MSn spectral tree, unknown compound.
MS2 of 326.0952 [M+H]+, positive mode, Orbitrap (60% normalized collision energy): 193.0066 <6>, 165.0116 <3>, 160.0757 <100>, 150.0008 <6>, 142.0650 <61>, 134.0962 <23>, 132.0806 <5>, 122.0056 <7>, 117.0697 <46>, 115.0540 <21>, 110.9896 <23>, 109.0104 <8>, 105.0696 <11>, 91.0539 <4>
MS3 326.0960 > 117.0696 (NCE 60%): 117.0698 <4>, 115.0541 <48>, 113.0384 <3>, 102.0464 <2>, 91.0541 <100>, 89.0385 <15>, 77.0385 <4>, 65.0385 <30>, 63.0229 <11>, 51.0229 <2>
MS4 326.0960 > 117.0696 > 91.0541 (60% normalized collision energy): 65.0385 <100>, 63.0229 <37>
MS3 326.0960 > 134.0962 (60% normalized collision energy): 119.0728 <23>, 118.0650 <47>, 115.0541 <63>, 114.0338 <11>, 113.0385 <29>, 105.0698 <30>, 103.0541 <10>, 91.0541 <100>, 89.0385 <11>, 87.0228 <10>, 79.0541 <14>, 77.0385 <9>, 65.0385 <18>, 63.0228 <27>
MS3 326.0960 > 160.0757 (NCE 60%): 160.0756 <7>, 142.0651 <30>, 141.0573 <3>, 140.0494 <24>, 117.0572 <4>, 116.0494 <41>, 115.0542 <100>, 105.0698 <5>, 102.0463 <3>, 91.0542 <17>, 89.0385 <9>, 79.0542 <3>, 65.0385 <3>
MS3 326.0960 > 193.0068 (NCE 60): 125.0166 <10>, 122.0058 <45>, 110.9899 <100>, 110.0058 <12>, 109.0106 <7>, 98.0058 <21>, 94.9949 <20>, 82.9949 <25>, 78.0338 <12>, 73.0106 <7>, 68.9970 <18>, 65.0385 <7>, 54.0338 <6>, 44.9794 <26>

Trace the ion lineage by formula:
C17H16N3O2S+ -(C8H7N3O2S)-> C9H9+ -(C2H2)-> C7H7+
C17H16N3O2S+ -(C8H4N2O2S)-> C9H12N+
C17H16N3O2S+ -(C7H6N2OS)-> C10H10NO+
C17H16N3O2S+ -(C9H11N)-> C8H5N2O2S+
{"formula": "C17H15N3O2S", "smiles": "O=C(Cc1nnc(-c2ccsc2)o1)N1CCc2ccccc2C1", "name": "1-(1,2,3,4-TETRAHYDROISOQUINOLIN-2-YL)-2-[5-(THIOPHEN-3-YL)-1,3,4-OXADIAZOL-2-YL]ETHAN-1-ONE"}
